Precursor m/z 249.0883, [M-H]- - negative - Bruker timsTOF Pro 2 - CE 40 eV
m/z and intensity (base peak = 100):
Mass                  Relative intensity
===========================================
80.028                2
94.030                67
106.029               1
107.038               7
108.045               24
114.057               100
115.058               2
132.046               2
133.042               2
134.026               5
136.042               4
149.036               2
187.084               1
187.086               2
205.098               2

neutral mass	250.0954
formula	C12H14N2O4
fragments	136.042 C7H6NO2-; 134.026 C7H4NO2-; 114.057 C5H8NO2-; 108.045 C6H6NO-; 107.038 C6H5NO-; 94.030 C5H4NO-
smiles	O=C(O)C1CCCN1C(=O)Cn1ccccc1=O
